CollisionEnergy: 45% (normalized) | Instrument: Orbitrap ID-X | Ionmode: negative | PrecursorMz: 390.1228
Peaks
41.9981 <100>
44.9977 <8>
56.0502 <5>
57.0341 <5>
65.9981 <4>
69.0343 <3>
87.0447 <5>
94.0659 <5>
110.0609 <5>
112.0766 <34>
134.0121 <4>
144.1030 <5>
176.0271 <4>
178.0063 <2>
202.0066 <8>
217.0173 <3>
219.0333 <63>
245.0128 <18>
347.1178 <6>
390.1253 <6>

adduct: [M-H]-
formula: C19H22ClN3O4
smiles: COCC1(O)CCN(C(=O)Nc2ccnc(Oc3ccccc3Cl)c2)CC1
